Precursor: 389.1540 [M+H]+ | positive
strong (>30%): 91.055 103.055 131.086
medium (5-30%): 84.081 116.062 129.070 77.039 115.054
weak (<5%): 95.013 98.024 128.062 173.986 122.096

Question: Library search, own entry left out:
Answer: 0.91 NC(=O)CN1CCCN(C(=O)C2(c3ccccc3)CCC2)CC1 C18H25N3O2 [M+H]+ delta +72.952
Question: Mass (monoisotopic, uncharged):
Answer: 388.1457
Question: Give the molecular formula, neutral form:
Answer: C20H24N2O4S
Question: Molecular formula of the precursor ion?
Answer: C20H25N2O4S+
Question: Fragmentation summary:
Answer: 131.086 C10H11+, 129.070 C10H9+, 116.062 C9H8+, 115.054 C9H7+, 103.055 C8H7+, 91.055 C7H7+, 84.081 C5H10N+, 77.039 C6H5+
Question: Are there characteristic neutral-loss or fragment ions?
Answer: 84.081 = tetrahydropyridinium (piperidine type); 77.039 = phenyl
Question: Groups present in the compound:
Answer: amide; sulfonamide; benzene ring; piperidine; furan
Question: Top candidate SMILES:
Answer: O=C(NC1(c2ccccc2)CCC1)c1ccc(S(=O)(=O)N2CCCCC2)o1
Question: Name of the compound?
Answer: N-(1-phenylcyclobutyl)-5-(piperidine-1-sulfonyl)furan-2-carboxamide
Question: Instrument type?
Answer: Bruker timsTOF Pro 2
Question: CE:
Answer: 60 eV
Question: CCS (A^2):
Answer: 195.5
